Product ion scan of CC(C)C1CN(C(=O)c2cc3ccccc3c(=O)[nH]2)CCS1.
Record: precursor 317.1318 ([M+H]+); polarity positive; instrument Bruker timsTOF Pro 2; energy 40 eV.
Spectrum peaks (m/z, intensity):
{89.0389 (81); 117.0338 (34); 144.0449 (1000) (C9H6NO+); 172.0398 (100) (C10H6NO2+)}
CCS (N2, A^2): 173.4
